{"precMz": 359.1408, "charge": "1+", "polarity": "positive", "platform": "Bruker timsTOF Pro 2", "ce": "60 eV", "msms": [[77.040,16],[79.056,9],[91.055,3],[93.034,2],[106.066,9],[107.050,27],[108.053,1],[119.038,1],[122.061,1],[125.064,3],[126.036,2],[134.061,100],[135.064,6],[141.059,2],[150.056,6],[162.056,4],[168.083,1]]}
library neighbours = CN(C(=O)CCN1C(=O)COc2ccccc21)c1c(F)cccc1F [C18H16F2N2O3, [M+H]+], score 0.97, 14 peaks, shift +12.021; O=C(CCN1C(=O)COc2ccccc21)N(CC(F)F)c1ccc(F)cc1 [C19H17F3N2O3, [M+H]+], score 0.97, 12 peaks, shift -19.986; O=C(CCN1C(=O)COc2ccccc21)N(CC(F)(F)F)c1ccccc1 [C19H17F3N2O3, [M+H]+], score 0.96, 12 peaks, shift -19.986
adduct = [M+H]+
formula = C19H19FN2O4
precursor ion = C19H20FN2O4+
rdbe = 11
smiles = COc1ccc(N(C)C(=O)CCN2C(=O)COc3ccccc32)cc1F
name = N-(3-fluoro-4-methoxyphenyl)-N-methyl-3-(3-oxo-3,4-dihydro-2H-1,4-benzoxazin-4-yl)propanamide
